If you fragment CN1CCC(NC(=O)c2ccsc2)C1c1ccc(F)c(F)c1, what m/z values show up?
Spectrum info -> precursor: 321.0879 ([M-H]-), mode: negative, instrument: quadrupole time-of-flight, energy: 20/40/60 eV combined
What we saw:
over 30%:
321.088 / 113.021 / 82.996
5 to 30%:
126.001 / 93.014
up to 5%:
237.085 / 152.016
